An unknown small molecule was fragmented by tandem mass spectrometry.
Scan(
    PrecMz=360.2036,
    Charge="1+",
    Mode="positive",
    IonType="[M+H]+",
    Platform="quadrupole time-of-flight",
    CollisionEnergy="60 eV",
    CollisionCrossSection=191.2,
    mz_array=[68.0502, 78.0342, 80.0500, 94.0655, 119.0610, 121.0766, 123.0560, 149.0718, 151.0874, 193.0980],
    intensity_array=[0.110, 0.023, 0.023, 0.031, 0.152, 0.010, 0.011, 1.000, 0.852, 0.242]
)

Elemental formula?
C18H25N5O3
Propose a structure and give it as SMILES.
COc1cc(C)nc(CCNC(=O)c2nn(C)c3c2CC(C)OC3C)n1
